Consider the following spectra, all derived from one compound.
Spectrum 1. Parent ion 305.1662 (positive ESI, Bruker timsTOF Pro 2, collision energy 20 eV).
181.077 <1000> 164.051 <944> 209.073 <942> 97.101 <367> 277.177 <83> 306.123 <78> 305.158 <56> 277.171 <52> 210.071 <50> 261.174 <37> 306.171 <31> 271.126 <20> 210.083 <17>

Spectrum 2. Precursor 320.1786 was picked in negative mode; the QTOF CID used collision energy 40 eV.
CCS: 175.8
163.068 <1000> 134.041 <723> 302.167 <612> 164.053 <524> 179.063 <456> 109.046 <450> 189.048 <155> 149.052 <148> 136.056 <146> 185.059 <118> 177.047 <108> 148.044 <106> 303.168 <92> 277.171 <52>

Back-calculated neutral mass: 321.1855 from 305.1662 as [M+H-NH3]+; 321.1859 from 320.1786 as [M-H]-.
{"formula": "C17H24FN3O2", "fragments": "from the [M+H-NH3]+ precursor, 277.171 C16H22FN2O+; 209.073 C10H10FN2O2+; 181.077 C9H10FN2O+; 164.051 C9H7FNO+; 97.101 C7H13+", "smiles": "Cc1c(F)cc(C(N)=O)cc1NCC(=O)NC1CCCCCC1"}
